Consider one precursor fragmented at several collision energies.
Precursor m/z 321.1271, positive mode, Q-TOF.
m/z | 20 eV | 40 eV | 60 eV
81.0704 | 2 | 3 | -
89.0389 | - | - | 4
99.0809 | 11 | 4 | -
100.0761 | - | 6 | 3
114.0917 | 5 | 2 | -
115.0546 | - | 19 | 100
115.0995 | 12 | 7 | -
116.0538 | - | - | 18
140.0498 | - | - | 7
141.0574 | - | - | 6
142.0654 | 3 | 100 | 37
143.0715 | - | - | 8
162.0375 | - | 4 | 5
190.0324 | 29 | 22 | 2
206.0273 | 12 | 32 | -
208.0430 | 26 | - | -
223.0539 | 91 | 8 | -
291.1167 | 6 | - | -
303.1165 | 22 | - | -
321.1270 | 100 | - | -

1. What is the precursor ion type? [M+H]+
2. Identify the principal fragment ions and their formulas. 303.1165 C16H19N2O2S+; 223.0539 C10H11N2O2S+; 208.0430 C10H10NO2S+; 206.0273 C10H8NO2S+; 190.0324 C10H8NOS+; 142.0654 C10H8N+; 116.0538 C5H10NS+; 115.0995 C6H13NO+
3. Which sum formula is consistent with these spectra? C16H20N2O3S
4. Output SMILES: Cc1cnc2c(S(=O)(=O)NC3CCOC3(C)C)cccc2c1
